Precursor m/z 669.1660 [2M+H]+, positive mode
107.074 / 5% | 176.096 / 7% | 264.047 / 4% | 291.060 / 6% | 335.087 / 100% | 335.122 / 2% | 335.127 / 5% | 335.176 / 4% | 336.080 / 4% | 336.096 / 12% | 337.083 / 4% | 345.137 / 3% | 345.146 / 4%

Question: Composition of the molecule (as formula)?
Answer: C16H15FN2O3S
Question: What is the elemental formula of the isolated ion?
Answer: C32H31F2N4O6S2+
Question: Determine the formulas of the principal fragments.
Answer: 291.060 C14H12FN2O2S+
Question: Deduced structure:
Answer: C(C)(=O)N1Cc2ccc(NS(=O)(=O)c3ccccc3F)cc2C1
Question: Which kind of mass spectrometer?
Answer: Bruker timsTOF Pro 2
Question: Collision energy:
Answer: 20/40/60 eV combined
Question: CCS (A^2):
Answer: 241.0
